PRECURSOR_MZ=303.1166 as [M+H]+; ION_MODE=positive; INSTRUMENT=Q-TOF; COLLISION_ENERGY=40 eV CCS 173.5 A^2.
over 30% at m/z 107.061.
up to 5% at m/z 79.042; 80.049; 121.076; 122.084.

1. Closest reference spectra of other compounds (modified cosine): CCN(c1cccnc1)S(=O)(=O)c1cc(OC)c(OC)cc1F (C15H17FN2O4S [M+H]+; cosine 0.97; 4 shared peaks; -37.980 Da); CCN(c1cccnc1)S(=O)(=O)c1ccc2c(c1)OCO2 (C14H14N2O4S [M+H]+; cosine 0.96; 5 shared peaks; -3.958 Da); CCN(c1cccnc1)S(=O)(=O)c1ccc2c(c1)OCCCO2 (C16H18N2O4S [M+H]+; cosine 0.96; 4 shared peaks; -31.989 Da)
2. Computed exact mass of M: 302.1089
3. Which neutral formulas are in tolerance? C16H18N2O2S (+1.4 ppm), C11H21F3N2S2 (-1.7 ppm), C18H19ClO2 (+6.5 ppm), C16H15FN2O3 (+8.8 ppm); 49 CHNOPSFCl formulas within 10 ppm
4. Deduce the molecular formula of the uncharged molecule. C16H18N2O2S
5. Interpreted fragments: 121.076 C7H9N2+, 107.061 C6H7N2+
6. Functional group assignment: sulfonamide, benzene ring, pyridine
7. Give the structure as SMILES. CCN(c1cccnc1)S(=O)(=O)c1ccc2c(c1)CCC2
